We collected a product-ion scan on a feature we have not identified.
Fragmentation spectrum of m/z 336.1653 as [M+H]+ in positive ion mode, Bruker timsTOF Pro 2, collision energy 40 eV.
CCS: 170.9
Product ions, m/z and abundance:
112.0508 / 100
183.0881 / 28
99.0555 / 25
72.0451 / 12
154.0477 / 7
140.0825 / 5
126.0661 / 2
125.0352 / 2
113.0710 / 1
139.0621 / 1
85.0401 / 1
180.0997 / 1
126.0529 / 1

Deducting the [M+H]+ adduct from the precursor gives 336.1653 - 1.0073 = 335.1580 Da.
Elemental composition C13H20F3N5O2 (+3.3 ppm, RDBE 5), picked from 32 formulas within 10 ppm.
MS2 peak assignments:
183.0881 C7H11N4O2+, loss of C6H10F3N
112.0508 C4H6N3O+, loss of C9H15F3N2O
72.0451 C3H6NO+, loss of C10H15F3N4O
Portions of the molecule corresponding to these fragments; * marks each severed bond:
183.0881 *CCN(*)C(=O)Cn1ncn(C)c1=O
112.0508 *Cn1ncn(C)c1=O
Verdict: Cn1cnn(CC(=O)N2CCN(CC(F)(F)F)CC2(C)C)c1=O (formula C13H20F3N5O2).
